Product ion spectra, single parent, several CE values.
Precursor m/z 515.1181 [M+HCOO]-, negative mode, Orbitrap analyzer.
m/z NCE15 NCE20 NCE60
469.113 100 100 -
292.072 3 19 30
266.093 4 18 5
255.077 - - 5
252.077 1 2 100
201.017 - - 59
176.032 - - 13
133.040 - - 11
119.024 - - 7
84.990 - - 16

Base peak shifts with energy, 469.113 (C23H16F3N4O4-) first, then 252.077 (C14H10N3O2-) at the top of the ramp.
1. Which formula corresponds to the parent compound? C23H17F3N4O4
2. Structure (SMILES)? O=c1n(Cc2ccccc2)c(=O)c2ncccc2n1CC(=O)Nc1ccc(OC(F)(F)F)cc1
